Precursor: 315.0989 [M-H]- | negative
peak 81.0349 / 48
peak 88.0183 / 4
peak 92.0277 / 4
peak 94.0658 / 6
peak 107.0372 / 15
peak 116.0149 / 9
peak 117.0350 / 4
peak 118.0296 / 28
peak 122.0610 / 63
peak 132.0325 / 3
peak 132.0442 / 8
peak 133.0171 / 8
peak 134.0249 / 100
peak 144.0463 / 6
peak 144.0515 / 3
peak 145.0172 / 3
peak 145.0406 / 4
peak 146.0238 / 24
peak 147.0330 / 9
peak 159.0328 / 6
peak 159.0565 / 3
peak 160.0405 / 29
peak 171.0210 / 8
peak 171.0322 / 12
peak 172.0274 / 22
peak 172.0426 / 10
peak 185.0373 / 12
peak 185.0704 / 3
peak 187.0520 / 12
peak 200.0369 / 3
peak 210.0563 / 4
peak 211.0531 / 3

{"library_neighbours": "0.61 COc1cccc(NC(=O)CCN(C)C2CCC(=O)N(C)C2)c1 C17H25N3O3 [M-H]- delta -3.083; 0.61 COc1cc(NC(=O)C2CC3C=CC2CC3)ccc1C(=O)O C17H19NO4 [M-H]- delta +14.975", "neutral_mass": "316.1059", "formula": "C16H16N2O5", "precursor_ion": "C16H15N2O5-", "fragments": "160.0405 C9H6NO2-, 134.0249 C7H4NO2-, 122.0610 C7H8NO-", "groups": "carboxylic acid; amide; methoxy; benzene ring", "smiles": "COc1cc(NC(=O)c2oc(C3CC3)nc2C)ccc1C(=O)O", "instrument": "Bruker timsTOF Pro 2", "collision_energy": "60 eV", "ccs": "181.0"}
